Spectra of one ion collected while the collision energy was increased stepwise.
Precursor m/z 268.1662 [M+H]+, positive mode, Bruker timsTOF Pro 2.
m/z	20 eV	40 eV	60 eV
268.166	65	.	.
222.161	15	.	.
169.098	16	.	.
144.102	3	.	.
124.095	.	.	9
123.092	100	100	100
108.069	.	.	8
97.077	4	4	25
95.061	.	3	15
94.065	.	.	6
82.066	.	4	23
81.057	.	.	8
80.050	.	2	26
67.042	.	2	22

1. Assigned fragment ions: 222.161 C12H20N3O+, 123.092 C7H11N2+, 97.077 C5H9N2+, 95.061 C5H7N2+, 82.066 C5H8N+, 80.050 C5H6N+, 67.042 C4H5N+
2. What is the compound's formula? C13H21N3O3
3. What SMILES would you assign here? n1c(C)cc(C)n1C(C)C(=O)N(CCC)CC(=O)O
4. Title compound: 2-[2-(3,5-dimethyl-1H-pyrazol-1-yl)-N-propylpropanamido]acetic acid
